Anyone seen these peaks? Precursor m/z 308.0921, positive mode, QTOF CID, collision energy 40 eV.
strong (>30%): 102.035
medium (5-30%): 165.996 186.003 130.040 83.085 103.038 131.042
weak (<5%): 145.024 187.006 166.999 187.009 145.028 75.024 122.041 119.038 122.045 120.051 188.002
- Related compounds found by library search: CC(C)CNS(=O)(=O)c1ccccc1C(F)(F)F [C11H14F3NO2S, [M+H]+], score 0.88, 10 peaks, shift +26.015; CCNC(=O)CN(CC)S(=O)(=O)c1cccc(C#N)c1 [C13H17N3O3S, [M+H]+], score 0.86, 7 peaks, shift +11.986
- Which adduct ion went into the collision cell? [M+H]+
- Candidate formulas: C13H16F3NO2S (-1.8 ppm), C10H17F4NO3S (-5.5 ppm), C14H9N7O2 (+9.9 ppm); 56 CHNOPSFCl formulas within 10 ppm
- What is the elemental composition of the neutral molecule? C13H16F3NO2S
- Peak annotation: 186.003 C7H5FNO2S+; 165.996 C7H4NO2S+; 83.085 C6H11+
- SMILES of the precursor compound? O=S(=O)(NCC1CCCC1)c1ccccc1C(F)(F)F
